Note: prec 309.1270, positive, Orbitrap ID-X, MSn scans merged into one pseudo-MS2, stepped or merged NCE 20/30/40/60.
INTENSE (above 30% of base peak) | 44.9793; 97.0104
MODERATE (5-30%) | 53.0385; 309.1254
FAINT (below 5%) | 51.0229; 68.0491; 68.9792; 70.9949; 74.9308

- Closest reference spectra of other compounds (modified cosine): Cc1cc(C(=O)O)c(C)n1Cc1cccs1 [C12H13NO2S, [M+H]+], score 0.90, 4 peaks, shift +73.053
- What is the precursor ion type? [M+H]+
- Candidate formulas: C9H19F3N2O6 (+0.7 ppm), C15H20N2O3S (+0.8 ppm), C9H21N6O2PS (+4.2 ppm), C12H18F2N2O5 (+4.4 ppm); 20 CHNOPSFCl formulas within 5 ppm
- Based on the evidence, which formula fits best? C15H20N2O3S
- Give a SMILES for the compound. COCCN(Cc1ccsc1)C(=O)Cc1c(C)noc1C
